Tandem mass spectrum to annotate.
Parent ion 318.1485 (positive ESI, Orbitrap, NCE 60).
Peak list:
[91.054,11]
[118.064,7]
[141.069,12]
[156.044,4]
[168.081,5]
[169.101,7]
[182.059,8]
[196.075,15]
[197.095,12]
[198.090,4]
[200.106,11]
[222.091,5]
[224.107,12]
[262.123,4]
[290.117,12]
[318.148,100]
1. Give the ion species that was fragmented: [M+H]+
2. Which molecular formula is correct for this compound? C21H19NO2
3. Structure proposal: O=c1c(-c2ccccc2)c(O)c2c(n1-c1ccccc1)CCCC2
